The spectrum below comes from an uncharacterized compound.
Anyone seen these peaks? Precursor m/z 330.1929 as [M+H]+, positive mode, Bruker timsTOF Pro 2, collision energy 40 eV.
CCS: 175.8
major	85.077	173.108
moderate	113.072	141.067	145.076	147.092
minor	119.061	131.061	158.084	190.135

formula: C17H23N5O2
smiles: c1ccc2c(c1)nc(C(C)NC(=O)CN1CCNCC1=O)n2CC
